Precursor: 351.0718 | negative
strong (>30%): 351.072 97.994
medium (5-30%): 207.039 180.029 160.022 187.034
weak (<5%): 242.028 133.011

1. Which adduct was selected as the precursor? [M-H]-
2. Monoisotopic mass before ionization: 352.0794
3. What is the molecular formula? C18H13FN4OS
4. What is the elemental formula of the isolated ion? C18H12FN4OS-
5. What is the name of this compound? N-{3-[(2-fluorophenyl)methyl]-2,3-dihydro-1,3-thiazol-2-ylidene}-1H-pyrrolo[2,3-b]pyridine-3-carboxamide
6. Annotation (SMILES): O=C(N=c1sccn1Cc1ccccc1F)c1c[nH]c2ncccc12
7. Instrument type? Bruker timsTOF Pro 2
8. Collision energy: stepped 20/40/60 eV
9. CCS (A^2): 184.2
